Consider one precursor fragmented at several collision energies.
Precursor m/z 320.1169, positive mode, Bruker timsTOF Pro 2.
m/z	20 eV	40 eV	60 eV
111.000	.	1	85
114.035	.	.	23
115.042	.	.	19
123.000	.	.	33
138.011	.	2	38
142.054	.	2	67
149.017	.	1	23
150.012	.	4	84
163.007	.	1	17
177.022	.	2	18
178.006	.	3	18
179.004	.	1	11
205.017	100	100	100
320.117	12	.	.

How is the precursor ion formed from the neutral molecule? [M+H]+. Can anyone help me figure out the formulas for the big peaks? 205.017 C10H6ClN2O+, 177.022 C9H6ClN2+, 111.000 C6H4Cl+. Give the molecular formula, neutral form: C16H18ClN3O2. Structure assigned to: 4-[1-(3-chlorophenyl)-1H-pyrazole-4-carbonyl]-5-methyl-1,4-oxazepane. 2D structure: CC1CCOCCN1C(=O)c1cnn(-c2cccc(Cl)c2)c1.
